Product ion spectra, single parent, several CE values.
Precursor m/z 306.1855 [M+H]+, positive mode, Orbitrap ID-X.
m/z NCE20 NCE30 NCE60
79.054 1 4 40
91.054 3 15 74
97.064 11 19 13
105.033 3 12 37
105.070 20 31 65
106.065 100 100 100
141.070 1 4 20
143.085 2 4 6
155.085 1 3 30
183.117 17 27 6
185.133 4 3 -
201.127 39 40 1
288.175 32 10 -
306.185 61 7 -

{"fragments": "288.175 C21H22N+, 201.127 C14H17O+, 183.117 C14H15+, 155.085 C12H11+, 141.070 C11H9+, 106.065 C7H8N+, 105.070 C8H9+, 97.064 C6H9O+", "formula": "C21H23NO", "name": "7a-methyl-1,3-diphenyloctahydro-4H-isoindol-4-one", "smiles": "CC12CCCC(=O)C1C(c1ccccc1)NC2c1ccccc1"}
